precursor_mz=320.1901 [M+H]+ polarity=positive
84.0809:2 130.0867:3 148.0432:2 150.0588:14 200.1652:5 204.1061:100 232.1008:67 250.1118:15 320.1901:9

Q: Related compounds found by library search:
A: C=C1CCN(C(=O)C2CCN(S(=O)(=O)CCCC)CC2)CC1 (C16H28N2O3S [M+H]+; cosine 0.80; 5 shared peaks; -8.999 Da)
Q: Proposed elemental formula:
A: C15H29NO4S
Q: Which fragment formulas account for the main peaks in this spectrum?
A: 250.1118 C10H20NO4S+, 232.1008 C10H18NO3S+, 204.1061 C9H18NO2S+, 200.1652 C11H22NO2+, 150.0588 C5H12NO2S+
Q: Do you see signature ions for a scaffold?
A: 84.0809 = tetrahydropyridinium (piperidine type)
Q: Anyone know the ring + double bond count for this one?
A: 2
Q: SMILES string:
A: CCCCS(=O)(=O)N1CCC(C(=O)OCC(C)(C)C)CC1
Q: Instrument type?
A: Bruker timsTOF Pro 2
Q: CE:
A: 20 eV
Q: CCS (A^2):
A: 179.6
